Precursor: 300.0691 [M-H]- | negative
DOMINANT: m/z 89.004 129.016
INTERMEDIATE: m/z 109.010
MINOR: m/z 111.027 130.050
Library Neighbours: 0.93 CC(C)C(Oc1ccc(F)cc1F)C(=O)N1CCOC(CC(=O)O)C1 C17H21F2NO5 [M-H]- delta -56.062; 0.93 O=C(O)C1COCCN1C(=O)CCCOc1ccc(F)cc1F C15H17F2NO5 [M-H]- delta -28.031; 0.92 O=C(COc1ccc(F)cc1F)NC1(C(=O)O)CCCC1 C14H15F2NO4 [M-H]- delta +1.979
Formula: C13H13F2NO5
Rdbe: 7
Smiles: O=C(O)C1CN(C(=O)COc2ccc(F)cc2F)CCO1
Name: 4-[2-(2,4-difluorophenoxy)acetyl]morpholine-2-carboxylic acid
Instrument: Bruker timsTOF Pro 2
Collision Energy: 60 eV
Ccs: 161.6
